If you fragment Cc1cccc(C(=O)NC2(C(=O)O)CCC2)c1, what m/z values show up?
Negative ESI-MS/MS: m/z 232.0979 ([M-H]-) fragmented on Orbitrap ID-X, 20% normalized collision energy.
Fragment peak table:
96.0451:4[C5H6NO-] 160.0761:44[C10H10NO-] 188.1074:21[C12H14NO-] 204.0658:22[C11H10NO3-] 232.0971:100[C13H14NO3-]
